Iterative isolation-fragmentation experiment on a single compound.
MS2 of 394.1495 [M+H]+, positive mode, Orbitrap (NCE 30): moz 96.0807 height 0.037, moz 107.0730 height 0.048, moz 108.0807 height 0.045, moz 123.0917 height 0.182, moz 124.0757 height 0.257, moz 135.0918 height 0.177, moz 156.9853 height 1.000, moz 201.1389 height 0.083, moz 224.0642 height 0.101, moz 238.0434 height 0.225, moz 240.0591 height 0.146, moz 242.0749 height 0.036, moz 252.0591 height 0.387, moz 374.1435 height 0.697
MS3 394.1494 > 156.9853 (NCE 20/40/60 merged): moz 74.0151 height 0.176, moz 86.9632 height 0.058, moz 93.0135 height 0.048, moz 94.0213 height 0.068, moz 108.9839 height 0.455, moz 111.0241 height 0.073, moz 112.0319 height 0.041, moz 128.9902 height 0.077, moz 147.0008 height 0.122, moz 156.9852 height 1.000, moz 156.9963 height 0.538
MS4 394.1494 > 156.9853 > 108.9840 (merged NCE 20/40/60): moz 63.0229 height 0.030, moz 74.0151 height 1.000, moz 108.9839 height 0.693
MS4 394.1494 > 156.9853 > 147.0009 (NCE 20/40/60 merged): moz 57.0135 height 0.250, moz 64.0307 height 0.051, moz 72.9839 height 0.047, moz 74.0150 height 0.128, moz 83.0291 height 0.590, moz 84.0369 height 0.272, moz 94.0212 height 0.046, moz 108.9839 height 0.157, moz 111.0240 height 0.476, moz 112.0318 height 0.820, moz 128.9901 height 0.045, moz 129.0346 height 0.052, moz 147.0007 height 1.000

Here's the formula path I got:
C20H23ClF2N3O+ -(C13H20FN3)-> C7H3ClFO+ -(CHFO)-> C6H2Cl+
Top-ranked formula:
C20H22ClF2N3O
Inferred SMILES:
Cc1ccc(CNCC2(F)CCN(C(=O)c3ccc(F)c(Cl)c3)CC2)nc1
What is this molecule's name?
Befiradol
